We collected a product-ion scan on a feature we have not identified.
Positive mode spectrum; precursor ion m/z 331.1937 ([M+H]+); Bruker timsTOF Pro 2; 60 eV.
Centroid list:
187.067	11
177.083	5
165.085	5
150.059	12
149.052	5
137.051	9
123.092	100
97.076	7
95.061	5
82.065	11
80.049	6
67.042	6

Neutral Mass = 330.1856
Fragments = 187.067 C11H8FN2+, 150.059 C8H7FN2+, 137.051 C7H6FN2+, 97.076 C5H9N2+, 80.049 C5H6N+
Formula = C18H23FN4O
Groups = amide; aniline nitrogen; benzene ring; pyrrolidine; pyrazole; aryl fluoride
Smiles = Cc1cc(C)n(C(C)C(=O)Nc2c(F)cccc2N2CCCC2)n1
